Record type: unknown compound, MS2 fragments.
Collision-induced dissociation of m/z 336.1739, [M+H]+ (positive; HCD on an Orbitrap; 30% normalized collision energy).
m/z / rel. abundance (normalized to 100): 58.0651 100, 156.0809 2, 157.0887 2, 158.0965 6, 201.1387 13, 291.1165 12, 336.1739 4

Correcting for [M+H]+, the parent compound comes out at 336.1739 - 1.0073 = 335.1666 Da.
A 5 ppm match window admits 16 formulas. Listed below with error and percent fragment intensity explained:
C17H25N3O2S -0.4 ppm, 100%
C15H19F2N7 -1.1 ppm, 100%
C10H22FN9OS +4.2 ppm, 91%
Fragment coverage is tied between C17H25N3O2S and C15H19F2N7; the assignment is C17H25N3O2S (-0.4 ppm, RDBE 7).
Assigned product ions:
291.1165 C15H19N2O2S+, loss of dimethylamine or ethylamine (C2H7N)
201.1387 C13H17N2+, loss of C4H9NO2S
158.0965 C11H12N+, loss of C6H14N2O2S
58.0651 C3H8N+, loss of C14H18N2O2S; dimethyliminium
Structural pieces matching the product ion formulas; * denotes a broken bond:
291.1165 *CCc1c[nH]c2ccc(CS(=O)(=O)N3CCCC3)cc12
201.1387 *Cc1ccc2[nH]cc(CCN(C)C)c2c1
158.0965 *CCc1c[nH]c2ccc(C*)cc12
58.0651 *CN(C)C
Result: Almotriptan | C17H25N3O2S | CN(C)CCc1c[nH]c2ccc(CS(=O)(=O)N3CCCC3)cc12
